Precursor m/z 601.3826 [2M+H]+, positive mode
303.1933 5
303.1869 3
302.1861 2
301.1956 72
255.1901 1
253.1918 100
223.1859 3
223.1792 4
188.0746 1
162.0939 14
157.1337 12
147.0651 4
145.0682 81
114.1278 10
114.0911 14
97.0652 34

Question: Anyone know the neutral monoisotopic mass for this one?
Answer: 300.1871
Question: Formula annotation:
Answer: C15H28N2O2S
Question: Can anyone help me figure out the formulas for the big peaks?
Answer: 253.1918 C14H25N2O2+, 162.0939 C7H16NOS+, 145.0682 C7H13OS+, 114.0911 C6H12NO+, 97.0652 C6H9O+
Question: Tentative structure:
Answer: CSC1(CNC(=O)NCC2(C)CCCC2)CCOCC1
Question: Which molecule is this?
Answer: 3-[(1-methylcyclopentyl)methyl]-1-{[4-(methylsulfanyl)oxan-4-yl]methyl}urea
Question: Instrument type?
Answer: Bruker timsTOF Pro 2
Question: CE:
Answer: 40 eV
Question: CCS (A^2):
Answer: 258.2
